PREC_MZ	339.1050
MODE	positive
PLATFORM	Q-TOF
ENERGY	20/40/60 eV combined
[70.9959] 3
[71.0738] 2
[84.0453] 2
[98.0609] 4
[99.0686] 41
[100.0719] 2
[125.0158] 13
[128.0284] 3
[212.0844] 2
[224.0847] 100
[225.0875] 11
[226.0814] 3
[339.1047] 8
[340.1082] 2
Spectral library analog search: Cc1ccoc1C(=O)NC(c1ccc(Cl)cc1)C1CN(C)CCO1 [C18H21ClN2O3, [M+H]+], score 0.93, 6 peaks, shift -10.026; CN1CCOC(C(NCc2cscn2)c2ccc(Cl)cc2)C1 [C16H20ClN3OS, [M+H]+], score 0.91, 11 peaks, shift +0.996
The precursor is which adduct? [M+H]+
Exact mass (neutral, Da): 338.0968
Give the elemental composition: C15H19ClN4OS
Write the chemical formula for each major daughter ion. 128.0284 C4H6N3S+, 125.0158 C7H6Cl+, 98.0609 C5H8NO+
Structure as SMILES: CN1CCOC(C(NCc2csnn2)c2ccc(Cl)cc2)C1
